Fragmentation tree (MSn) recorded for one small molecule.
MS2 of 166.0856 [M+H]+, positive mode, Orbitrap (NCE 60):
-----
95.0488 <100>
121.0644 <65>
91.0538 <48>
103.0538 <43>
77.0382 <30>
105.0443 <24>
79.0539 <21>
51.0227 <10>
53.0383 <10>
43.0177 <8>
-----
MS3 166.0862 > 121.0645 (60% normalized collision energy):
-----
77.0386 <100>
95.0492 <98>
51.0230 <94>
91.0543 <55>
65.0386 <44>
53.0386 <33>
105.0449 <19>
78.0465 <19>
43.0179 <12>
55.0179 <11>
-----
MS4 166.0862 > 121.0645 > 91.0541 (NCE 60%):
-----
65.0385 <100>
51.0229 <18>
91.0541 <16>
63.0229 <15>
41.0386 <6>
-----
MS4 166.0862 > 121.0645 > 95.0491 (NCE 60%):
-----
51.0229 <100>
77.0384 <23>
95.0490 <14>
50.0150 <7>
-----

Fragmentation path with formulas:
C9H12NO2+ -(CH3NO)-> C8H9O+ -(CH2O)-> C7H7+
C9H12NO2+ -(CH3NO)-> C8H9O+ -(C2H2)-> C6H7O+
Which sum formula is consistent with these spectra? C9H11NO2
Inferred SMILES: Cc1ccc(C(=O)O)cc1CN
